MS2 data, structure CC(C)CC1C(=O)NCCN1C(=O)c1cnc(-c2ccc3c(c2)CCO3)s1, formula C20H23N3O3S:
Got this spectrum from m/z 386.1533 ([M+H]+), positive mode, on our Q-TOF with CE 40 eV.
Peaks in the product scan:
146.061 ... 0.03
202.033 ... 0.53
204.048 ... 0.08
230.027 ... 1.00
232.044 ... 0.02
273.070 ... 0.57
358.159 ... 0.05
386.154 ... 0.09
